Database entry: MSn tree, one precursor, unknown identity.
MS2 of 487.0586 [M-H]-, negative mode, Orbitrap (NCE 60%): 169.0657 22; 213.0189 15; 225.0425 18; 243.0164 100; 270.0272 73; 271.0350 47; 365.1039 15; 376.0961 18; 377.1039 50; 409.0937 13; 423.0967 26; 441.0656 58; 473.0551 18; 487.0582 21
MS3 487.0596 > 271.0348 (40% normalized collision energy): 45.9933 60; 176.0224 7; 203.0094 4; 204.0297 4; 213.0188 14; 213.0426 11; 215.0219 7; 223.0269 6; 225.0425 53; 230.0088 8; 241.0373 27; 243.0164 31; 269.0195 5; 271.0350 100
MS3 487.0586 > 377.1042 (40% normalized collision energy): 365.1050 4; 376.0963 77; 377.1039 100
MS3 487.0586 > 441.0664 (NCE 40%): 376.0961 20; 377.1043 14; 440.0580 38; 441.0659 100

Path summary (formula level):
C25H15N2O7S- -(C12H8O2S)-> C13H7N2O5-
C25H15N2O7S- -(NO2)-> C25H15NO5S-
1. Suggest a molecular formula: C25H16N2O7S
2. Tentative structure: O=c1c2cc([N+](=O)[O-])ccc2oc2cc(NS(=O)(=O)c3ccc(-c4ccccc4)cc3)cc(O)c12
3. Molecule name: PGAM1-IN-2
